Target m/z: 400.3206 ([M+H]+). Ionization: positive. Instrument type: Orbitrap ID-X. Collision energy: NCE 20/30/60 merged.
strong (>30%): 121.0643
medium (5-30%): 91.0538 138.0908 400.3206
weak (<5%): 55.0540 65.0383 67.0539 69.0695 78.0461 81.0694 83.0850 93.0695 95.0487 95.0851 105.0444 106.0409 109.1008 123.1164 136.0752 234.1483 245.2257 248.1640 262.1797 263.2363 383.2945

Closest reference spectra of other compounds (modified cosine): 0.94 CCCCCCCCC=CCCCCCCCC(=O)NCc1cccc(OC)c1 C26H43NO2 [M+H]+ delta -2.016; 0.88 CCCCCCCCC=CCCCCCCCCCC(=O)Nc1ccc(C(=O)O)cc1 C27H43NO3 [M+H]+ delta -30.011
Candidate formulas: C16H39F2N7O2 (0.0 ppm), C26H41NO2 (-1.0 ppm), C21H42ClN5 (+1.1 ppm), C19H38FN7O (+2.8 ppm), C23H42FNO3 (-3.9 ppm); 7 CHNOPSFCl formulas within 5 ppm
From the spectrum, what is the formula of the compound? C26H41NO2
Product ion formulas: 138.0908 C8H12NO+; 136.0752 C8H10NO+; 121.0643 C8H9O+; 95.0487 C6H7O+; 91.0538 C7H7+
Compound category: Benzenoids / Phenol ethers
Biosynthetic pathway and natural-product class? Fatty acids; Fatty amides; N-acyl amines
Connectivity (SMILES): CCCCCC=CCC=CCCCCCCCC(=O)NCc1cccc(OC)c1
Library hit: (9Z,12Z)-N-(3-Methoxybenzyl)Octadeca-9,12-Dienamide
Reported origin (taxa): Lepidium meyenii
